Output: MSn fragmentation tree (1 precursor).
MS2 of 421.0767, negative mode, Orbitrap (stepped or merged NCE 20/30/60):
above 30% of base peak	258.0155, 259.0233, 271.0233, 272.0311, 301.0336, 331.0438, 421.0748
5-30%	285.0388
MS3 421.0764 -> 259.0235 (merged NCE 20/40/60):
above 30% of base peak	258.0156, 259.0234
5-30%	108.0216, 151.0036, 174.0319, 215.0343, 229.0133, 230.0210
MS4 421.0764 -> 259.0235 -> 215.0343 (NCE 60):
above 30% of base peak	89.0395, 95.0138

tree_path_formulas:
C19H17O11- -(C6H10O5)-> C13H7O6- -(CO2)-> C12H7O4-
Name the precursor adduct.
[M-H]-
What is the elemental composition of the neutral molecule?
C19H18O11
Any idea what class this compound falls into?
Organoheterocyclic compounds > Benzopyrans > 1-benzopyrans
In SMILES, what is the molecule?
O=c1c2cc(O)c(O)cc2oc2cc(O)c(C3OC(CO)C(O)C(O)C3O)c(O)c12
Compound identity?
Mangiferin
